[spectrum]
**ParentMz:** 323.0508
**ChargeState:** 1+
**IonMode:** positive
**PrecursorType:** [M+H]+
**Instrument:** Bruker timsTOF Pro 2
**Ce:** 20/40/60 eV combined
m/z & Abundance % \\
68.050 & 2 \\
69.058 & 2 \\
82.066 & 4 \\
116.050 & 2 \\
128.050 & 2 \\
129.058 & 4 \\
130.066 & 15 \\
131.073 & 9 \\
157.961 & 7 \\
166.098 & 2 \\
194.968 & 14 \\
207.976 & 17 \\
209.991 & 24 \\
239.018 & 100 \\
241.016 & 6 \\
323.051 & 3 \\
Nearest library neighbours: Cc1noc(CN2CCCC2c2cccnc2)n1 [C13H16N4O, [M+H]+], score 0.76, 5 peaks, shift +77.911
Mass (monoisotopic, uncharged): 322.0429
Determine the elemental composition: C13H15BrN4O
Annotated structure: Cc1noc(CN2CCCC2c2cncc(Br)c2)n1
